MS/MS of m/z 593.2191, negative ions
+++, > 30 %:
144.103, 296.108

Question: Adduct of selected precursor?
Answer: [2M-H]-
Question: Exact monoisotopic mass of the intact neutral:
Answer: 297.1132
Question: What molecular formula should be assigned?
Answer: C15H20ClNO3
Question: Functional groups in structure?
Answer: carboxylic acid, amide, benzene ring, aryl chloride
Question: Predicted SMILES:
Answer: C(C(=O)NC(C)(C)C(C)(C)C(=O)O)c1cccc(Cl)c1
Question: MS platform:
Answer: Bruker timsTOF Pro 2
Question: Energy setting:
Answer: 40 eV
Question: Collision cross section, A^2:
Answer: 240.7
